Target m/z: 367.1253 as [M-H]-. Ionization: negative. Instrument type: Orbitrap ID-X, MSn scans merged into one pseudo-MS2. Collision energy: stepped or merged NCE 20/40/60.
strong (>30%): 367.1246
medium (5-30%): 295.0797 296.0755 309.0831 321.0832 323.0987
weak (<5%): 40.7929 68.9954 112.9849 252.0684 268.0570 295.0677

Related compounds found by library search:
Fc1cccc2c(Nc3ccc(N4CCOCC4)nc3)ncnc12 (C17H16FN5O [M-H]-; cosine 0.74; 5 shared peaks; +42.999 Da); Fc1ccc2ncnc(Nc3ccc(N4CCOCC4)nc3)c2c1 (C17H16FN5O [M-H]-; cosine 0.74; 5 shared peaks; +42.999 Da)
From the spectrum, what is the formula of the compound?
C21H18F2N2O2
Best-matching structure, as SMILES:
Oc1c(F)cc(-c2cnccc2-c2ccc(N3CCOCC3)cc2)cc1F
